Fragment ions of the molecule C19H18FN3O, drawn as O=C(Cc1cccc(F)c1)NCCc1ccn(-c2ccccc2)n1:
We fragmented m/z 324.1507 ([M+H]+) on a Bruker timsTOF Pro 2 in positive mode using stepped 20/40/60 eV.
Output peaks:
77.039,5; 83.029,3; 91.055,8; 104.050,3; 109.045,33; 117.058,4; 118.066,5; 127.055,2; 130.066,5; 143.072,3; 144.081,6; 156.069,2; 171.092,100; 188.119,23; 324.152,48
Ion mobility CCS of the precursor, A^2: 176.3
